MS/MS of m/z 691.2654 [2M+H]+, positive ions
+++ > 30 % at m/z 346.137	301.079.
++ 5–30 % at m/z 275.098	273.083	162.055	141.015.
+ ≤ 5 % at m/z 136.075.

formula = C18H17F2N3O2
fragments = 301.079 C16H11F2N2O2+, 273.083 C15H11F2N2O+
smiles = CCNC(=O)N1CCc2ccc(NC(=O)c3cccc(F)c3F)cc21
instrument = Bruker timsTOF Pro 2
collision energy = stepped 20/40/60 eV
ccs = 253.2
